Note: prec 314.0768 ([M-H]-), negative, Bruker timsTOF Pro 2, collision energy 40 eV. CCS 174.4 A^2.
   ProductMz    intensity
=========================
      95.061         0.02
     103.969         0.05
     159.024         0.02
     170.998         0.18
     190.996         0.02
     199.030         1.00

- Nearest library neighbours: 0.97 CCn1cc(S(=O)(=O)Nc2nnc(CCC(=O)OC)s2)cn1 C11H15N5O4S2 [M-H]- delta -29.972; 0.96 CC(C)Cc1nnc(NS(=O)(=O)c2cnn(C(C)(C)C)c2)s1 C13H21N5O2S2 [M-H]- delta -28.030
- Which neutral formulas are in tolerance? C10H14ClN7O3 (-1.9 ppm), C11H17N5O2S2 (+5.4 ppm), C9H19FN3O4PS (+7.3 ppm), C12H14FN3O6 (-8.2 ppm); 56 CHNOPSFCl formulas within 10 ppm
- Composition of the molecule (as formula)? C11H17N5O2S2
- Write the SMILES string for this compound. CCn1cc(S(=O)(=O)Nc2nnc(C(C)(C)C)s2)cn1
